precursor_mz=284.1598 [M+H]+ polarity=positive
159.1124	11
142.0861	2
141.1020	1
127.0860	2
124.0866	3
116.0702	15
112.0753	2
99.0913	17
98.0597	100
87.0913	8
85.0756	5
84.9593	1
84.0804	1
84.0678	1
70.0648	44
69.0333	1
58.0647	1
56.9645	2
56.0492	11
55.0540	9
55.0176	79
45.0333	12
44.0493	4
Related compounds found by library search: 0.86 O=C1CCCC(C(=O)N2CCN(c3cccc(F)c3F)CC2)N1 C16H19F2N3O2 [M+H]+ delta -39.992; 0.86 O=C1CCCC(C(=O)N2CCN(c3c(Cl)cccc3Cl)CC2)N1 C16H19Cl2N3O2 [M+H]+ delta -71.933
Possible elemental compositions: C8H22ClN7O2 (+0.6 ppm), C11H23F2N3OS (-1.6 ppm), C13H21N3O4 (-2.4 ppm), C13H24ClF2NO (+3.8 ppm), C12H24F2NO2P (+4.4 ppm); 7 CHNOPSFCl formulas within 5 ppm
Best-fit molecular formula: C13H21N3O4
What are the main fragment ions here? 98.0597 C5H8NO+; 70.0648 C4H8N+; 55.0176 C3H3O+
Functional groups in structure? amide; lactam; methoxy; piperazine
Compound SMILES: COCC(=O)N1CCN(C(=O)C2CCCC(=O)N2)CC1
MS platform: Orbitrap ID-X
Which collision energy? NCE 60
